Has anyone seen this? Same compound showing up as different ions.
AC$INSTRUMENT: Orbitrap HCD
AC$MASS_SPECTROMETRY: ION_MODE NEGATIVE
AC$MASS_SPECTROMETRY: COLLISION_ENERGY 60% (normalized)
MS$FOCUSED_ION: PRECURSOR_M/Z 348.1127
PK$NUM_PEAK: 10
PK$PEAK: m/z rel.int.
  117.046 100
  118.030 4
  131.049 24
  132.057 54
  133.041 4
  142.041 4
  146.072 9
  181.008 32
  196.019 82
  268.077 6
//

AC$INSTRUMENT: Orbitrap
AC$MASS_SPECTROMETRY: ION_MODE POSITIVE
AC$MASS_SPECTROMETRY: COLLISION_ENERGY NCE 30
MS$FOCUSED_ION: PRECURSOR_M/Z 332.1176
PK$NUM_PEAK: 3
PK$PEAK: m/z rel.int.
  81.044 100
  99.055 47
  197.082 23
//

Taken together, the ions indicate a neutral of 349.1200 from 348.1127 as [M-H]-; 349.1209 from 332.1176 as [M+H-H2O]+.
Give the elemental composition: C15H19N5O3S. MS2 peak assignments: from the [M-H]- precursor, 196.019 C7H6N3O2S-, 181.008 C7H5N2O2S-, 117.046 C7H5N2-. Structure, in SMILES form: CC(C)(O)CNS(=O)(=O)c1ccc(C#N)cc1NCc1ccn[nH]1.
